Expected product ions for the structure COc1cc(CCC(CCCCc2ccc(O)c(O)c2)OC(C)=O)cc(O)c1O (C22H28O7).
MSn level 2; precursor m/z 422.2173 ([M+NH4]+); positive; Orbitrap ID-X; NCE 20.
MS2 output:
345.1696;1.000 / 153.0546;0.467 / 205.1226;0.145 / 123.0440;0.094 / 163.0754;0.080
187.1121;0.047 / 149.0598;0.025 / 203.1069;0.021
